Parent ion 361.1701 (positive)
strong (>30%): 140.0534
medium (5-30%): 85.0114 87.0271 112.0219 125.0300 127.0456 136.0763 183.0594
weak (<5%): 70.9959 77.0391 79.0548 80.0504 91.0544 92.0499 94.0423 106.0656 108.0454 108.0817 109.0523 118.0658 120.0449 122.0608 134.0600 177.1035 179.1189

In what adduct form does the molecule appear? [M+H]+. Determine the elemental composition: C18H24N4O2S. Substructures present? phenol, aniline nitrogen, urea, benzene ring, piperazine, thiazole. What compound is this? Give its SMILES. CCc1cnc(CCNC(=O)N2CCN(c3ccccc3O)CC2)s1. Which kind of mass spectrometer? Bruker timsTOF Pro 2. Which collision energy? 60 eV. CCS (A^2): 194.4.
